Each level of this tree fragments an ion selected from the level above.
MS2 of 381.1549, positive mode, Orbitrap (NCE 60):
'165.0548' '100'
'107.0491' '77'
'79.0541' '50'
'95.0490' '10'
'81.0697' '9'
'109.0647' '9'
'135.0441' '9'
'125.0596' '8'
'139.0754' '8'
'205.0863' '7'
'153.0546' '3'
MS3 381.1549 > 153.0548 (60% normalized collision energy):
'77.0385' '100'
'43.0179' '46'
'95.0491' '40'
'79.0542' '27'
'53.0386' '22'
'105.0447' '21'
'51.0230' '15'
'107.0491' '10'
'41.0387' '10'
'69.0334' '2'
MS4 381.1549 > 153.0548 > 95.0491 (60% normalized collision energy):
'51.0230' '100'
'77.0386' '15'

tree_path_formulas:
C19H25O8+ -(C11H16O5)-> C8H9O3+ -(C2H2O2)-> C6H7O+
Question: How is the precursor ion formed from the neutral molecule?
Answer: [M+H]+
Question: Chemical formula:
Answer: C19H24O8
Question: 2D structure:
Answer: COC(=O)c1c(C)cc(OC2=C(C)C(=O)C(O)C(C)(OC)C2O)c(C)c1O
